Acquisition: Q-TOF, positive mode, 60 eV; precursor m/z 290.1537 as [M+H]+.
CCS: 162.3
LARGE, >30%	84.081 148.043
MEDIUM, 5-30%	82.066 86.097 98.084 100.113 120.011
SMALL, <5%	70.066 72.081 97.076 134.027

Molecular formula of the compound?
C12H23N3O3S
Compound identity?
2-{2-[(2S)-2-ethyl-3-oxo-1,4-diazepan-1-yl]ethyl}-1lambda6,2-thiazolidine-1,1-dione
Putative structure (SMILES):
CCC1C(=O)NCCCN1CCN1CCCS1(=O)=O
